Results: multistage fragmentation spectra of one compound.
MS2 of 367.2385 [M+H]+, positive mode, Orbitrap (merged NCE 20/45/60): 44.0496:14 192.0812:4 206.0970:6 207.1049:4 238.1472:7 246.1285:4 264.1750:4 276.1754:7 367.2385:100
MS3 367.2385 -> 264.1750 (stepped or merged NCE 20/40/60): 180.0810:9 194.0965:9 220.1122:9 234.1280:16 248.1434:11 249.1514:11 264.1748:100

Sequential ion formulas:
C23H31N2O2+ -(C4H9NO2)-> C19H22N+
Formula: C23H30N2O2
Class: Clavines and derivatives
Np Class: Alkaloids; Tryptophan alkaloids; Ergot alkaloids
Smiles: C=CC(C)(C)c1[nH]c2cccc3c2c1CC1C3C(OC(C)=O)C(C)CN1C
Name: Fumigaclavine C
Main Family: Trichocomaceae
